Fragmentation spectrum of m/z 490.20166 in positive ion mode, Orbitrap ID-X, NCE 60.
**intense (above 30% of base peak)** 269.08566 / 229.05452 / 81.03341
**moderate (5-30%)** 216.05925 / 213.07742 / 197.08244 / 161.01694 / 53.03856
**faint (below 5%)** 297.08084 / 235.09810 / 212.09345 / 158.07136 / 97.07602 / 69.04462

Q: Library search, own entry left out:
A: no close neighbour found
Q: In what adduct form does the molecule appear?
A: [M+H]+
Q: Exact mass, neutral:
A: 489.1947
Q: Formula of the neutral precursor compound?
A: C25H27N7O2S
Q: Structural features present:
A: amide, thioether, benzene ring, furan, pyrazole, pyrimidine
Q: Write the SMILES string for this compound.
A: CCC(Sc1nc2ccccc2c2nc(CCn3nc(C)cc3C)nn12)C(=O)NCc1ccco1
